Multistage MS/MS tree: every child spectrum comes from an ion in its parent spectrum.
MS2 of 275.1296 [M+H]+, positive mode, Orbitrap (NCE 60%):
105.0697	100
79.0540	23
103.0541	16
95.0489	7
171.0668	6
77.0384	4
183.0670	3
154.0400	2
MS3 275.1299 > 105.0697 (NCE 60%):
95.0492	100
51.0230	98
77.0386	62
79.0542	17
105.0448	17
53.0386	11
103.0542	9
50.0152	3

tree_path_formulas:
C17H15N4+ -(C9H6N4)-> C8H9+
{"formula": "C17H14N4", "name": "Senexin A", "smiles": "C(CNc1ncnc2ccc(C#N)cc12)c1ccccc1"}
